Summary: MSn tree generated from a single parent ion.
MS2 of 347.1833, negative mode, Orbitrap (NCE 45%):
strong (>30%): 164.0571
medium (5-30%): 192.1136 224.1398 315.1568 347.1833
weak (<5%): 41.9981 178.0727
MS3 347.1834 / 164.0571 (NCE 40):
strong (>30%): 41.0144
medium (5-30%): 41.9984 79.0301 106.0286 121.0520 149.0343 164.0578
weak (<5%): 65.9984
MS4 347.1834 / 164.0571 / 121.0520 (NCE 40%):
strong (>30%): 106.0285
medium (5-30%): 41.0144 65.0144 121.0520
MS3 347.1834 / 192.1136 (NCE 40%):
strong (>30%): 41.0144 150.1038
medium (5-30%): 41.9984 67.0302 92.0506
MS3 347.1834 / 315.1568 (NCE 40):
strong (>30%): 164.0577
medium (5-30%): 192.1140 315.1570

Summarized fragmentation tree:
C16H23N6O3-, minus C10H17NO2 gives C6H6N5O-, minus CHNO gives C5H5N4-
C16H23N6O3-, minus CH4O gives C15H19N6O2-
Adduct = [M-H]-
Formula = C16H24N6O3
Smiles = COC(=O)C1CCN(CCCNc2nc3c(cnn3C)c(=O)[nH]2)CC1
